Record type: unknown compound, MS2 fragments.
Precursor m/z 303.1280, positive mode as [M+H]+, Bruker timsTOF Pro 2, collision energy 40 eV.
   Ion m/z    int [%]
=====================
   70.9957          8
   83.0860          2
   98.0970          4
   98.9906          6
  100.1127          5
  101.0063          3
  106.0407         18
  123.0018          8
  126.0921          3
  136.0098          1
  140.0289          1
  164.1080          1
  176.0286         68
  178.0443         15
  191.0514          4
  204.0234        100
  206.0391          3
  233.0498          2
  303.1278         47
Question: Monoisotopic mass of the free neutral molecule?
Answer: 302.1201
Question: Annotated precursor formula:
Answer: C15H19N4OS+
Question: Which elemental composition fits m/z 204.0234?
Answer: C9H6N3OS+
Question: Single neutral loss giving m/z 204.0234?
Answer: C6H13N
Question: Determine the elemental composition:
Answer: C15H18N4OS
Question: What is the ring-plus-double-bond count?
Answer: 9
Question: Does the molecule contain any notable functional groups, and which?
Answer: amide, pyrrolidine, thiazole, pyrimidine
Question: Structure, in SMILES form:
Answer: CCC1CCN(C(=O)c2sc(-c3ncccn3)nc2C)C1
